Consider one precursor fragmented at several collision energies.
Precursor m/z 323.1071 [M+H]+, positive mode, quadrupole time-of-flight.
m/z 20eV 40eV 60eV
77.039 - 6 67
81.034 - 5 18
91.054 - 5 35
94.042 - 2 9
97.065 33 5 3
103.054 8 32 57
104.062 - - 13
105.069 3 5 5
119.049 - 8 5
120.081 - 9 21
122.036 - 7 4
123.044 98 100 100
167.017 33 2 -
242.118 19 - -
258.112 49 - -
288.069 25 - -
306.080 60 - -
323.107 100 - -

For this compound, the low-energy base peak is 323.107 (C15H19N2O4S+) and the high-energy base peak is 123.044 (C7H7O2+).
Fragments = 306.080 C15H16NO4S+; 288.069 C15H14NO3S+; 242.118 C15H16NO2+; 167.017 C8H7O2S+; 123.044 C7H7O2+; 120.081 C8H10N+; 104.062 C8H8+; 103.054 C8H7+
Formula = C15H18N2O4S
Smiles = Cc1cc(C(=O)NCCc2ccc(S(N)(=O)=O)cc2)c(C)o1
